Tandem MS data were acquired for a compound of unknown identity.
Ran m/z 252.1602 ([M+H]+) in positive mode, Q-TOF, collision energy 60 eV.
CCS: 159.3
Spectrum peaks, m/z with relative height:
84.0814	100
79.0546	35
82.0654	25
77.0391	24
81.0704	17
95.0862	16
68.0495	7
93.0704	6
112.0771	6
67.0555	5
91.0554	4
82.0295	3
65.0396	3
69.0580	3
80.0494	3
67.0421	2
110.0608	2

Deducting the [M+H]+ adduct from the precursor gives 252.1602 - 1.0073 = 251.1529 Da.
Mass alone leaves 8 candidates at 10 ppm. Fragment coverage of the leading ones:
C14H21NO3 +3.1 ppm, 100%
C12H18FN5 -6.8 ppm, 96%
C7H18FN7O2 +9.2 ppm, 74%
Second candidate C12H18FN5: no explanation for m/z 112.0771. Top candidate C14H21NO3: C6H10NO+.
Best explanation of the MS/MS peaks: C14H21NO3 (+3.1 ppm, RDBE 5).
Consistent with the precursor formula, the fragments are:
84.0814 C5H10N+, loss of C9H12O3
82.0654 C5H8N+, loss of C9H14O3
81.0704 C6H9+, loss of C8H13NO3
79.0546 C6H7+, loss of C8H15NO3
77.0391 C6H5+, loss of C8H17NO3
Matched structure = 1-[2-(cyclohex-1-en-1-yl)acetyl]-3-methylpyrrolidine-3-carboxylic acid, C14H21NO3, CC1(C(=O)O)CCN(C(=O)CC2=CCCCC2)C1
Spatial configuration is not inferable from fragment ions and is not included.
